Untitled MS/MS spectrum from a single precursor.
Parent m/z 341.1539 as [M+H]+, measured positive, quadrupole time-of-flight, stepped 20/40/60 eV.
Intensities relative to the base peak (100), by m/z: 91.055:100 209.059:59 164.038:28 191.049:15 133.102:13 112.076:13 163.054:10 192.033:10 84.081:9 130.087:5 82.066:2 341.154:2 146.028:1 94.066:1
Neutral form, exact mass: 340.1457. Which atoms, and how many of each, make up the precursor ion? C16H25N2O4S+. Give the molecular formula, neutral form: C16H24N2O4S. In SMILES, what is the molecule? C1CN(S(=O)(=O)NC(CCC)c2ccccc2)CCC1C(=O)O.
